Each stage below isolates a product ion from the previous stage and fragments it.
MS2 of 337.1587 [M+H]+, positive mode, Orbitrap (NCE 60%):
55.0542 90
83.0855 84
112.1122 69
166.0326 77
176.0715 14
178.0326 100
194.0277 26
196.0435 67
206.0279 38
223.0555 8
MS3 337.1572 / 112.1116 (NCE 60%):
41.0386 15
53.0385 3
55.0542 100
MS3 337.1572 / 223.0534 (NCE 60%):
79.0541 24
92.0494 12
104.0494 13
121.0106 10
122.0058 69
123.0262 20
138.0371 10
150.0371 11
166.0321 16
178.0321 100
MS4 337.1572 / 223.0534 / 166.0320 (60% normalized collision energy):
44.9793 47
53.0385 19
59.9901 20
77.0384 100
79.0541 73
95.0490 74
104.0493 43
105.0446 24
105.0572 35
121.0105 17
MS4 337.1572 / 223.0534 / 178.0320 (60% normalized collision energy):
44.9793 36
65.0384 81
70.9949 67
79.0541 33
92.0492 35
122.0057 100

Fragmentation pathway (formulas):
C17H25N2O3S+, minus C10H11NO3S gives C7H14N+
C17H25N2O3S+, minus C7H14O gives C10H11N2O2S+, minus C2H3NO gives C8H8NOS+
C17H25N2O3S+, minus C7H14O gives C10H11N2O2S+, minus CH3NO gives C9H8NOS+
1. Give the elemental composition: C17H24N2O3S
2. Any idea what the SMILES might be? COC(=O)c1c(NC(=O)CNC2CCCCC2)sc2c1CCC2
